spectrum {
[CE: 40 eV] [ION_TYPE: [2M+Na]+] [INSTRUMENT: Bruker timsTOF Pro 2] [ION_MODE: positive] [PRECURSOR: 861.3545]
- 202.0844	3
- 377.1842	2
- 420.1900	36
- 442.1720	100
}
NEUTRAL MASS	419.1821
FORMULA	C22H24F3N3O2
PRECURSOR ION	C44H48F6N6NaO4+
